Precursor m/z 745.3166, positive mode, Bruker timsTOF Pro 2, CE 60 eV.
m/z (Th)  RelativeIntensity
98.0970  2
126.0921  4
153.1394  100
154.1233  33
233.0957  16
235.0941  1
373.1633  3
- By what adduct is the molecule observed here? [2M+H]+
- What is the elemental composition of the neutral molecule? C17H28N2O3S2
- Give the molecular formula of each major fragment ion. 233.0957 C9H17N2O3S+, 154.1233 C9H16NO+, 153.1394 C9H17N2+, 126.0921 C7H12NO+
- Output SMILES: CC(C)(C)c1ccc(S(=O)(=O)NCCCN2CCCCCC2=O)s1
- What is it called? 5-tert-butyl-N-[3-(2-oxoazepan-1-yl)propyl]thiophene-2-sulfonamide
